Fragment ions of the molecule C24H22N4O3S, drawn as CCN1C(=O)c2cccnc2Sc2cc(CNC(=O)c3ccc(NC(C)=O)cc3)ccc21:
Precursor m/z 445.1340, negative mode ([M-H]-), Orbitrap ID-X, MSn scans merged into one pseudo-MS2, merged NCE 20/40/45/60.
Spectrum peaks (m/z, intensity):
# > 30 %
92.0505 [C6H6N-]	134.0611 [C8H8NO-]	226.0204 [C12H6N2OS-]	445.1342 [C24H21N4O3S-]
# 5–30 %
41.9983 [CNO-]	133.0529	161.0349 [C8H5N2O2-]	195.0564	198.0257 [C11H6N2S-]	227.0283 [C12H7N2OS-]
# ≤ 5 %
41.0031 [C2HO-]	167.0615	177.0661 [C9H9N2O2-]	239.0274 [C13H7N2OS-]	255.0585 [C14H11N2OS-]	413.1609 [C24H21N4O3-]
